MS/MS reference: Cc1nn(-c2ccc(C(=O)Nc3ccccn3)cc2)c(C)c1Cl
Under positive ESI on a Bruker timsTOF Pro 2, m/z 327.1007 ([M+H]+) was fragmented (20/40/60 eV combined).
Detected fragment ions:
78.035/5, 101.039/4, 102.047/4, 128.050/9, 129.057/7, 141.069/3, 155.061/4, 164.026/22, 169.076/14, 170.083/10, 203.037/4, 205.053/17, 233.048/100, 309.091/17, 327.101/54
Collision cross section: 184.3
